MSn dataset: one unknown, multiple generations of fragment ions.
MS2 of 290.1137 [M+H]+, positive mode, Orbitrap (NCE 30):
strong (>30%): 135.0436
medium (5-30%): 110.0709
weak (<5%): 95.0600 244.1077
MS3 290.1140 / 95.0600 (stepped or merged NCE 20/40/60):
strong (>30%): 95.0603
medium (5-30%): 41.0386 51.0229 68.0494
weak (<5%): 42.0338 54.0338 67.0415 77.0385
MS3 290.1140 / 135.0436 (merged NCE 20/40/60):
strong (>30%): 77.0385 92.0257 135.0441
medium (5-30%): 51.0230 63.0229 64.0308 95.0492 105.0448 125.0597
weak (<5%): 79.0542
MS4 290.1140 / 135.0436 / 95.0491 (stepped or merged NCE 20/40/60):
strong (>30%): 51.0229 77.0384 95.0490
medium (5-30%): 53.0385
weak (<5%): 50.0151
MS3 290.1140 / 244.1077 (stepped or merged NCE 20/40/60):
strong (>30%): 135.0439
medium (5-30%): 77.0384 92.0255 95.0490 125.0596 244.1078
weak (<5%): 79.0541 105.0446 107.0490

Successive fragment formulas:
C14H16N3O4+, minus C9H9NO4 gives C5H7N2+
C14H16N3O4+, minus C6H9N3O2 gives C8H7O2+, minus C2O gives C6H7O+
C14H16N3O4+, minus CH2O2 gives C13H14N3O2+
Formula:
C14H15N3O4
So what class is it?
Organic acids and derivatives > Carboxylic acids and derivatives > Amino acids, peptides, and analogues
Propose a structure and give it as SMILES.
C(=O)(O)C(Cc1cnc[nH]1)NC(=O)c1ccc(OC)cc1
